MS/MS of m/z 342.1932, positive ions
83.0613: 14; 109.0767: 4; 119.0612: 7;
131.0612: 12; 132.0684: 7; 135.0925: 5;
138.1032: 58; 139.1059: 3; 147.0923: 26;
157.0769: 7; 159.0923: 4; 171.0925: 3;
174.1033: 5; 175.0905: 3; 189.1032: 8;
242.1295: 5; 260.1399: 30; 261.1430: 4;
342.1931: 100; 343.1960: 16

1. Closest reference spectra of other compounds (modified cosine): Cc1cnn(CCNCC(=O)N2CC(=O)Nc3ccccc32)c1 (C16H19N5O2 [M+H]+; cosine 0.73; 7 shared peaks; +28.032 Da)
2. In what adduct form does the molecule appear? [M+H]+
3. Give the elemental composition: C18H23N5O2
4. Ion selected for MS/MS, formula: C18H24N5O2+
5. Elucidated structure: O=C1CC(C)N(C(=O)CNCCn2cc(C)cn2)c2ccccc2N1
6. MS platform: Bruker timsTOF Pro 2
7. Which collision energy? 20/40/60 eV combined
8. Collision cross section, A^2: 182.4
